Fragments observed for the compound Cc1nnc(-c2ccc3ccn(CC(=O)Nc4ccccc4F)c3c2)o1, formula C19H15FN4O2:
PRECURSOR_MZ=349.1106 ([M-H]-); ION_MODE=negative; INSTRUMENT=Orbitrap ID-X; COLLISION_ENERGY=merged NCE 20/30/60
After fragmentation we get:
118.0291 (85), 141.0451 (15), 153.0450 (13), 210.0663 (7), 238.0612 (9), 272.0817 (9), 329.1034 (41), 349.1096 (100)
